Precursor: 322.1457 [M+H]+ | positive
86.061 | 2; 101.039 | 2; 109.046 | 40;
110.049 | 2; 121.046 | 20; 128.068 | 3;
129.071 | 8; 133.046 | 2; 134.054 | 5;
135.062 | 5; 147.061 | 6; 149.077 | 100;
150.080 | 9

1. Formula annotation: C17H20FNO4
2. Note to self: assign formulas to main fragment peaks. 149.077 C10H10F+; 147.061 C10H8F+; 135.062 C9H8F+; 134.054 C9H7F+; 121.046 C8H6F+; 109.046 C7H6F+
3. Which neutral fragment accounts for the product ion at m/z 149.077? C7H11NO4
4. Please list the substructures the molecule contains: carboxylic acid; amide; benzene ring; morpholine; aryl fluoride
5. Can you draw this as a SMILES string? O=C(O)CC1CN(C(=O)C2(c3cccc(F)c3)CCC2)CCO1
6. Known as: 2-{4-[1-(3-fluorophenyl)cyclobutanecarbonyl]morpholin-2-yl}acetic acid
7. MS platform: Bruker timsTOF Pro 2
8. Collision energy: 40 eV
9. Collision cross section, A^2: 168.5
